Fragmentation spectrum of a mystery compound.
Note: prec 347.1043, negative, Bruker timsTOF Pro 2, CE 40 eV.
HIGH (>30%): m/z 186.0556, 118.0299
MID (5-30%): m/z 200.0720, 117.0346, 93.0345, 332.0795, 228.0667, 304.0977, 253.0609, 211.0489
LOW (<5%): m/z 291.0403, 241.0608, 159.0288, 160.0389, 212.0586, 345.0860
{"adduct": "[M-H]-", "formula": "C20H16N2O4", "groups": "amide; imide; benzene ring", "smiles": "O=C(NC1COc2ccccc21)c1ccc2c(c1)C(=O)N(C1CC1)C2=O", "name": "2-cyclopropyl-N-(2,3-dihydro-1-benzofuran-3-yl)-1,3-dioxo-2,3-dihydro-1H-isoindole-5-carboxamide"}
